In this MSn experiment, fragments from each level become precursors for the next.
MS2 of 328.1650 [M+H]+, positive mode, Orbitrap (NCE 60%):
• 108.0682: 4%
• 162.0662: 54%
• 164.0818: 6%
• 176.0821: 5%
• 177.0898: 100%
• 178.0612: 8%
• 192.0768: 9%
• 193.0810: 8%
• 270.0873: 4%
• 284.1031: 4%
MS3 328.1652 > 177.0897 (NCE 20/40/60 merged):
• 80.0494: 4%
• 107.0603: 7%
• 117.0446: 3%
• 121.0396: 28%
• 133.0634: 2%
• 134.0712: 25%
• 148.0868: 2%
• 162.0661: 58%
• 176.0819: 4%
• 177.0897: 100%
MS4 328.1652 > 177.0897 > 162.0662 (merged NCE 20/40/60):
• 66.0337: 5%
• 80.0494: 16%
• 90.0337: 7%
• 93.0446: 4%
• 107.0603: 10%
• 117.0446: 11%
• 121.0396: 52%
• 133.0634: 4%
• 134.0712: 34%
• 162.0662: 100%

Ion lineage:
C18H22N3O3+ -(C9H11O2)-> C9H11N3O+ -(CH3)-> C8H8N3O+
Which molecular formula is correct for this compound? C18H21N3O3
Give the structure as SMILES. CCCOc1cccc(Oc2cc3c(cc2N)n(C)c(=O)n3C)c1
